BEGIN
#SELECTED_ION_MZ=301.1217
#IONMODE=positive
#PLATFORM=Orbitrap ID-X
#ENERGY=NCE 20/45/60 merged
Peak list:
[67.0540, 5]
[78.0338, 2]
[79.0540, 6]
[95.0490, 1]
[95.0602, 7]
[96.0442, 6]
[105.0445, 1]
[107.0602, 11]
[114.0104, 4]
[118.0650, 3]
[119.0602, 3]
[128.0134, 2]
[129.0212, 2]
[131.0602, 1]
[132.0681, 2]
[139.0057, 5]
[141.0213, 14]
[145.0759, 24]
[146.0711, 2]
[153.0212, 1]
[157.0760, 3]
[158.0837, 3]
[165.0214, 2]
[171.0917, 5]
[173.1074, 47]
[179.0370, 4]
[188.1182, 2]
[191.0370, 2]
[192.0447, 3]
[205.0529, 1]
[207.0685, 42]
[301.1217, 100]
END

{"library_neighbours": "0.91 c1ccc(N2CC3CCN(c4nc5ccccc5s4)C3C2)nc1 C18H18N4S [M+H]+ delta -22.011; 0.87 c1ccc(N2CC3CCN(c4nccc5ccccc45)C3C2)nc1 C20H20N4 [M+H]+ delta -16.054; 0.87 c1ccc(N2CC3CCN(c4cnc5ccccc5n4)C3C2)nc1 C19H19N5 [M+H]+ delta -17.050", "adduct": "[M+H]+", "neutral_mass": "300.1142", "candidate_formulas": "C16H17ClN4 (+0.8 ppm), C11H22F2N2OS2 (+0.9 ppm), C11H22FO6P (+2.1 ppm), C14H16N6S (-4.3 ppm); 19 CHNOPSFCl formulas within 5 ppm", "formula": "C16H17ClN4", "fragments": "207.0685 C11H12ClN2+, 173.1074 C11H13N2+, 145.0759 C9H9N2+, 141.0213 C6H6ClN2+, 107.0602 C6H7N2+", "rdbe": "10", "groups": "pyridine; pyrrolidine; aryl chloride", "smiles": "c1(Cl)cnccc1N1CCC2CN(c3ccccn3)CC21", "name": "3-chloro-4-[5-(pyridin-2-yl)-octahydropyrrolo[3,4-b]pyrrol-1-yl]pyridine"}
